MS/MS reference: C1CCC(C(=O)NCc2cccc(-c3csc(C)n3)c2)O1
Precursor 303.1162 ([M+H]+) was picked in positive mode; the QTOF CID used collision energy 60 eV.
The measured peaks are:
strong (>30%): 103.055 147.027
medium (5-30%): 68.980 77.040 115.055 121.011 188.053
weak (<5%): 173.030 187.046
